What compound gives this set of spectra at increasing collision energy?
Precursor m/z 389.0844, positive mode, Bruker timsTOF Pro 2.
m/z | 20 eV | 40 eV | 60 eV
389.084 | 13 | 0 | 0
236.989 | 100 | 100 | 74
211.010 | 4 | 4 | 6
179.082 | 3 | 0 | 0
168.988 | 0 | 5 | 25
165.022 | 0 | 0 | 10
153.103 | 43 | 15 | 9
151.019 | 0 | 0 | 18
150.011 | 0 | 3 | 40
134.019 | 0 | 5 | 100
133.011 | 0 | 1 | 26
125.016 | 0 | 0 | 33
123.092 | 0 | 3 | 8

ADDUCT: [M+H]+
FRAGMENTS: 236.989 C10H6ClN2OS+; 153.103 C8H13N2O+; 125.016 C7H6Cl+
FORMULA: C18H17ClN4O2S
SMILES: Cn1nccc1C1OCCC1C(=O)Nc1ncc(-c2ccc(Cl)cc2)s1
